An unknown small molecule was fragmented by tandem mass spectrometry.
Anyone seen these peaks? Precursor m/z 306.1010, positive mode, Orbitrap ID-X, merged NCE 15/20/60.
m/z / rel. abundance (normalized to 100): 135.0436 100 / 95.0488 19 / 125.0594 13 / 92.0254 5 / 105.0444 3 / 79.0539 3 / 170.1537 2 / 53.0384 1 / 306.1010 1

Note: [M+H]+ assumed; M = 306.1010 - 1.0073 = 305.0937 Da.
25 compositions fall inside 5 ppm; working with C13H15N5O2S (-3.0 ppm; RDBE 9).
Given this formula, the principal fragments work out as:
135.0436 C8H7O2+, loss of C5H9N5S; methylenedioxybenzyl or methoxybenzoyl
95.0488 C6H7O+, loss of C7H9N5OS
Structural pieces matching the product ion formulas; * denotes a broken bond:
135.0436 *C(=O)c1ccc(OC)cc1
95.0488 *Oc1ccc(*)cc1
Correct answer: COc1ccc(C(=O)N2CCSCC2c2nn[nH]n2)cc1 with formula C13H15N5O2S
